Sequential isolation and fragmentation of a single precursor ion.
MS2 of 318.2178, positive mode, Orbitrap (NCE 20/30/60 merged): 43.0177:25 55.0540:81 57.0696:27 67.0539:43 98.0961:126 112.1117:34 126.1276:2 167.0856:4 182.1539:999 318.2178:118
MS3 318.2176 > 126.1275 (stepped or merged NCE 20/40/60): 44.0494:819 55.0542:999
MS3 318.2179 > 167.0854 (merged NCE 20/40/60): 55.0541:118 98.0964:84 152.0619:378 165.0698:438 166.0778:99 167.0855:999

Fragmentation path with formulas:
C18H28N3O2+ -(C10H12N2O2)-> C8H16N+
Which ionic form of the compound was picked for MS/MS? [M+H]+. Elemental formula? C18H27N3O2. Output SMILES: c1nc(OCC2CCN(CC3CCOC3)CC2)cc(C2CC2)n1.
